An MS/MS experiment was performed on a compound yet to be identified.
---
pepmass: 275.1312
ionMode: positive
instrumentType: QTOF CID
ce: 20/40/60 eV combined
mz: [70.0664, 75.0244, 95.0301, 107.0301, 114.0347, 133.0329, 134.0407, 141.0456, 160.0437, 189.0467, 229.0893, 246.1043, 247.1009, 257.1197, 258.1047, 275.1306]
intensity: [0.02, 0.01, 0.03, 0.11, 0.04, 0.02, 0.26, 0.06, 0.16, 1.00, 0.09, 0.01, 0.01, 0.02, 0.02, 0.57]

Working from [M+H]+: M = 275.1312 - 1.0073 = 274.1239 Da.
Mass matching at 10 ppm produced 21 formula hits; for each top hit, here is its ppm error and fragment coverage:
C16H19ClN2 +0.9 ppm, 60%
C6H17ClF2N8 +2.4 ppm, 56%
C14H15FN4O +3.4 ppm, 98%
C7H12F2N10 +9.0 ppm, 42%
Anyone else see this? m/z 160.0437 fits C9H5FN2+ from C14H15FN4O but nothing from C16H19ClN2.
With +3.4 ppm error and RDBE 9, C14H15FN4O fits the fragments better than the alternatives.
Fragment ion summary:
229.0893 C12H10FN4+, loss of C2H6O
189.0467 C10H6FN2O+, loss of C4H10N2
160.0437 C9H5FN2+, loss of C5H11N2O
95.0301 C6H4F+, loss of C8H12N4O
The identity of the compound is NC1CCN(C(=O)c2ccn(-c3cccc(F)c3)n2)C1, formula C14H15FN4O.
